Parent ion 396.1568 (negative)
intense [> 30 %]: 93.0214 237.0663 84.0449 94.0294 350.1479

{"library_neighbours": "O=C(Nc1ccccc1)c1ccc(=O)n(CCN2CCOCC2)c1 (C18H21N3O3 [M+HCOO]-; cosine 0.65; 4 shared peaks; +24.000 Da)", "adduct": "[M+HCOO]-", "candidate_formulas": "C20H21N3O3 (+0.9 ppm), C17H22FN3O4 (-2.4 ppm), C17H25ClF3NO (+2.6 ppm), C8H21F4N9S (+2.6 ppm); 26 CHNOPSFCl formulas within 5 ppm", "formula": "C20H21N3O3", "fragments": "237.0663 C14H9N2O2-, 93.0214 C5H3NO-, 84.0449 C4H6NO-", "smiles": "O=C1CCCN1CCC1CN(C(=O)c2cc[nH]c(=O)c2)c2ccccc21", "instrument": "Orbitrap ID-X", "collision_energy": "NCE 60%"}
